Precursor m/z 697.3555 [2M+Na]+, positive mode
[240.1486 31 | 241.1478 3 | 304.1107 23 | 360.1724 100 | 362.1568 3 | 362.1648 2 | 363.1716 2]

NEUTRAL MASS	337.1824
FORMULA	C17H27N3O2S
RDBE	6
INSTRUMENT	Bruker timsTOF Pro 2
COLLISION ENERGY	40 eV
CCS	275.2
